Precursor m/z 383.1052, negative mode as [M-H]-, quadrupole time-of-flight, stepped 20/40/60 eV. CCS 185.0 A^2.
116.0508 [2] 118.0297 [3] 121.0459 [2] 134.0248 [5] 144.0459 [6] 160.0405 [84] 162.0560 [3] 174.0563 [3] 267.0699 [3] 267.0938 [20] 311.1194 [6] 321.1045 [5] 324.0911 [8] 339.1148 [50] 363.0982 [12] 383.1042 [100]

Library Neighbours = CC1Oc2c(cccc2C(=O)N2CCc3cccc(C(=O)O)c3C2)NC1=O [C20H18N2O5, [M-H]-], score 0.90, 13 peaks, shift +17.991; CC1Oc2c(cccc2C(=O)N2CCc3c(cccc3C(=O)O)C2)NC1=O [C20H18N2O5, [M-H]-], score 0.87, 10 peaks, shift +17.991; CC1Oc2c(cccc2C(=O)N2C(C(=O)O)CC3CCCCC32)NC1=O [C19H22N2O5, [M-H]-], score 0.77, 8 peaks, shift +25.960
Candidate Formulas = C13H22F5O5P (-0.1 ppm), C10H21ClF4N6OS (+0.7 ppm), C20H17FN2O5 (+0.9 ppm), C13H25N2O7PS (+1.2 ppm), C10H23F2N2O9P (+4.0 ppm); 161 CHNOPSFCl formulas within 10 ppm
Formula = C20H17FN2O5
Neutral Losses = FH (hydrogen fluoride) to 363.0982; CO2 (carbon dioxide) to 339.1148
Smiles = CC1Oc2c(cccc2C(=O)N2CCc3c(F)ccc(C(=O)O)c3C2)NC1=O
